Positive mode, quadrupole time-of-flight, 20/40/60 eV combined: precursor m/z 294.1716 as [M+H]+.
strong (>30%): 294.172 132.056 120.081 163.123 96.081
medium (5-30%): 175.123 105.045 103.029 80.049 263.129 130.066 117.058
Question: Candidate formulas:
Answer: C17H19N5 (+0.9 ppm), C14H28FNS2 (-1.4 ppm), C16H24ClN3 (-5.3 ppm), C13H27NO4S (-6.0 ppm); 15 CHNOPSFCl formulas within 10 ppm
Question: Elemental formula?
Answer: C17H19N5
Question: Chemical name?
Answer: 2-({[(2R,3S)-1-methyl-2-(pyridin-3-yl)pyrrolidin-3-yl]methyl}amino)pyridine-3-carbonitrile
Question: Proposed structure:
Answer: CN1CCC(CNc2ncccc2C#N)C1c1cccnc1
